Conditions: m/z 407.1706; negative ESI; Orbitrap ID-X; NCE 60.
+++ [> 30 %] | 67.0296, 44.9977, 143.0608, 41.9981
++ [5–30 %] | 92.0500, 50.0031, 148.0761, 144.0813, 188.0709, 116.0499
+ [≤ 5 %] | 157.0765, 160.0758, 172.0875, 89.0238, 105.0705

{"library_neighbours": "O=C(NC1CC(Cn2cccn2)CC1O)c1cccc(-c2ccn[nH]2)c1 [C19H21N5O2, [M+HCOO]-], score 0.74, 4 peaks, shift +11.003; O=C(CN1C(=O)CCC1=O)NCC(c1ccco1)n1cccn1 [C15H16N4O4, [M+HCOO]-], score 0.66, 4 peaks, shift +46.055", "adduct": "[M+HCOO]-", "formula": "C21H22N4O2", "fragments": "188.0709 C11H10NO2-, 148.0761 C9H10NO-, 144.0813 C10H10N-, 143.0608 C9H7N2-, 116.0499 C8H6N-, 67.0296 C3H3N2-, 50.0031 C3N-, 41.9981 CNO-", "groups": "amide; benzene ring; imidazole", "smiles": "Cc1cc(C)cc(C(=O)NCC(=O)NCc2ccccc2-n2ccnc2)c1"}
